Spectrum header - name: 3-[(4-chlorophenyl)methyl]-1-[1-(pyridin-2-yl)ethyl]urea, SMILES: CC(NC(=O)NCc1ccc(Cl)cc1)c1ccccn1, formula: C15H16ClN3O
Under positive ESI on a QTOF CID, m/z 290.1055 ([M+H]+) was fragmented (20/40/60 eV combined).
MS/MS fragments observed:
(78.0342 0.15) (C5H4N+) / (106.0655 1.00) (C7H8N+) / (123.0921 0.32) (C7H11N2+) / (125.0154 0.07) (C7H6Cl+) / (149.0716 0.26) (C8H9N2O+)
Ion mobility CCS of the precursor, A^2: 167.3
